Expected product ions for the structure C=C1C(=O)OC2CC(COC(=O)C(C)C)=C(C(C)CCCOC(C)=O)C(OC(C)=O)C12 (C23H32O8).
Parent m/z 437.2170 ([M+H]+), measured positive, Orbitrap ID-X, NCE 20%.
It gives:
Dominant (over 30%): 247.133 [C15H19O3+] 229.123 [C15H17O2+] 183.117 307.154 [C17H23O5+]
Intermediate (5 to 30%): 201.128 211.112 71.049 [C4H7O+] 173.060 [C11H9O2+] 143.086 [C11H11+] 157.101 [C12H13+] 187.076 [C12H11O2+] 201.092 [C13H13O2+]
Minor (up to 5%): 193.101 175.075 [C11H11O2+]
